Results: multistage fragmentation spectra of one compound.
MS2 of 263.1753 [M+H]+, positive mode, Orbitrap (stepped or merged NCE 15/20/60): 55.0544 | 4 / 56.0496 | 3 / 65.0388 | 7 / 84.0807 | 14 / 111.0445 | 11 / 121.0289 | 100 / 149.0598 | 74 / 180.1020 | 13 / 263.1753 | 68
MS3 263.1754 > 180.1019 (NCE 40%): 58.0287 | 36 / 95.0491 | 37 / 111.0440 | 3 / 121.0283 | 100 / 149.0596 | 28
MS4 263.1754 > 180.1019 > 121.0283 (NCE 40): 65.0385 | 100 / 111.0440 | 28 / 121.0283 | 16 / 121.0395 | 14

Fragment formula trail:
C15H23N2O2+ -(C5H9N)-> C10H14NO2+ -(C3H9N)-> C7H5O2+
Q: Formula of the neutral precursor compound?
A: C15H22N2O2
Q: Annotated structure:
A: CCOc1ccc(C(=O)N(C)C2CCNCC2)cc1
Q: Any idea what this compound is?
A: 4-ethoxy-N-methyl-N-piperidin-4-ylbenzamide
